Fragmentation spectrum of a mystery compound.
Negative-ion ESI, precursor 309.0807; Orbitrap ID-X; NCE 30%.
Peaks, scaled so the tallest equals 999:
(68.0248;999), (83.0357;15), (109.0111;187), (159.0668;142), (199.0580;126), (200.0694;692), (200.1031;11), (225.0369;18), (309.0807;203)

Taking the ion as [M-H]-, the neutral mass is 309.0807 + 1.0073 = 310.0880 Da.
Candidates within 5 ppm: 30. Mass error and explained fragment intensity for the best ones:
C8H18N6O3S2 -0.7 ppm, 94%
C16H14N4OS -2.8 ppm, 99%
C8H16ClFN8S -3.7 ppm, 93%
The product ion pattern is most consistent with C16H14N4OS (mass error -2.8 ppm, RDBE 12).
Going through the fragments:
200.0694 C10H8N4O-, loss of C6H5S
199.0580 C13H11S-, loss of C3H2N4O
109.0111 C6H5S-, loss of C10H8N4O
68.0248 C2H2N3-, loss of C14H11NOS
Here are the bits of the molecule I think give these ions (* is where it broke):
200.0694 *C(C(=O)Nn1cnnc1)c1ccccc1
199.0580 *C(Sc1ccccc1)c1ccccc1
109.0111 *Sc1ccccc1
68.0248 *n1cnnc1
Verdict: c1(SC(C(=O)Nn2cnnc2)c2ccccc2)ccccc1 (formula C16H14N4OS).
